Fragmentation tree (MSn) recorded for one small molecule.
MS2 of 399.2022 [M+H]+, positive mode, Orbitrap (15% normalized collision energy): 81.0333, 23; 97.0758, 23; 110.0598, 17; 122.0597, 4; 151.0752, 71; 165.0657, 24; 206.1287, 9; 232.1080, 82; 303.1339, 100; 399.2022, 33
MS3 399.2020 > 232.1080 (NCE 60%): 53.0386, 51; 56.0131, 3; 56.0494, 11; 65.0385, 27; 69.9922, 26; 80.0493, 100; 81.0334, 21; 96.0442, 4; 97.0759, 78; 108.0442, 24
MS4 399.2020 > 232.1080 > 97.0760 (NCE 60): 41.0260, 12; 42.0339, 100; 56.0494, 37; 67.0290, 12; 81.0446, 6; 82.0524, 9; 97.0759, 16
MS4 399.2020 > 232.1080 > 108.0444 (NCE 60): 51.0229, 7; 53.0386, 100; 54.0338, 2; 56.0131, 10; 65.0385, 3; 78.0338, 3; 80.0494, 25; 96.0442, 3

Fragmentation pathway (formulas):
C21H27N4O4+ -(C9H13NO2)-> C12H14N3O2+ -(C7H5NO2)-> C5H9N2+
C21H27N4O4+ -(C9H13NO2)-> C12H14N3O2+ -(C6H8N2O)-> C6H6NO+
Which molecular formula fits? C21H26N4O4
Which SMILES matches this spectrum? C(NC(=O)NCC(c1ccco1)n1nc(C)cc1C)c1ccc(OC)c(OC)c1
